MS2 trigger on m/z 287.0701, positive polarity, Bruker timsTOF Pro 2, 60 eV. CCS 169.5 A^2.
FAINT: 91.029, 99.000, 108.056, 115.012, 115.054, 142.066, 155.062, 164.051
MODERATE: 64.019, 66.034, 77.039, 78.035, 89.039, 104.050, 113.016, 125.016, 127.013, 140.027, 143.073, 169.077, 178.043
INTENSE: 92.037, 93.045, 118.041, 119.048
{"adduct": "[M+H]+", "formula": "C14H11ClN4O", "smiles": "Cc1ccc(NC(=O)c2ccc3nncn3c2)cc1Cl", "name": "N-(3-chloro-4-methylphenyl)-[1,2,4]triazolo[4,3-a]pyridine-6-carboxamide"}
